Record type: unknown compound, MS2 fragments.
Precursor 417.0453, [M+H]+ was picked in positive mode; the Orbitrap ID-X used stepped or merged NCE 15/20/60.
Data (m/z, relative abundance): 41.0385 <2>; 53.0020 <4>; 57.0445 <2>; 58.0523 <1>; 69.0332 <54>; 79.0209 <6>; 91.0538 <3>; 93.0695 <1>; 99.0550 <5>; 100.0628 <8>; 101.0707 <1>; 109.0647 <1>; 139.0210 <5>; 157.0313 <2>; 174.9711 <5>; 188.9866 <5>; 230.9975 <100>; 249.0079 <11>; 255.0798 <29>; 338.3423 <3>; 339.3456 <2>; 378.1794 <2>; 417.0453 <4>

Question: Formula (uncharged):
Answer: C17H18Cl2N2O4S
Question: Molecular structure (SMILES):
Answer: Cc1ccc(S(=O)(=O)NNC(=O)CCCOc2ccc(Cl)cc2Cl)cc1
